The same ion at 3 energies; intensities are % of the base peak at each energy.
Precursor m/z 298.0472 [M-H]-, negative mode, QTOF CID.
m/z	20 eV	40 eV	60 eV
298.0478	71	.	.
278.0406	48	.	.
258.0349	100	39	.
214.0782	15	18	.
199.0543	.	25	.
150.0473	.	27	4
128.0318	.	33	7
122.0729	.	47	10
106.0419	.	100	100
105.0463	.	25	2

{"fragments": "278.0406 C12H9FN3O2S-, 258.0349 C12H8N3O2S-, 122.0729 C6H8N3-, 105.0463 C6H5N2-", "formula": "C12H11F2N3O2S", "name": "N-(4,6-dimethylpyrimidin-2-yl)-2,3-difluorobenzene-1-sulfonamide", "smiles": "Cc1cc(C)nc(NS(=O)(=O)c2cccc(F)c2F)n1"}
